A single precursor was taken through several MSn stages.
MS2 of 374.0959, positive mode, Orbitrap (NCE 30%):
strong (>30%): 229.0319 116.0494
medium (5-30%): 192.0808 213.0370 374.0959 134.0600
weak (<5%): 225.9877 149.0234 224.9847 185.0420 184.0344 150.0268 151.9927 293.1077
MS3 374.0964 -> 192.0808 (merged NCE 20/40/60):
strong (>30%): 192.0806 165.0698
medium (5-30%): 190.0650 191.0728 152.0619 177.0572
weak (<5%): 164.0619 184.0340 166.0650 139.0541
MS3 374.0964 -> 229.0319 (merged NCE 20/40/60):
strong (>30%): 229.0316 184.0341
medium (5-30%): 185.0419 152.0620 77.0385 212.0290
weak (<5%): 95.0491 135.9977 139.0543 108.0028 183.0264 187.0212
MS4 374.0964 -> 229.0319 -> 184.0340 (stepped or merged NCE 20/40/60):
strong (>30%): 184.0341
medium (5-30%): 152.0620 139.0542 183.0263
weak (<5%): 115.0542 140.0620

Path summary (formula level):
C21H16N3O2S+ -(C7H6N2O2S)-> C14H10N+
C21H16N3O2S+ -(C8H7N3)-> C13H9O2S+ -(CHO2)-> C12H8S+
ADDUCT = [M+H]+
FORMULA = C21H15N3O2S
SMILES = N#Cc1ccccc1CN1N=C(c2ccccc2)c2ccccc2S1(=O)=O
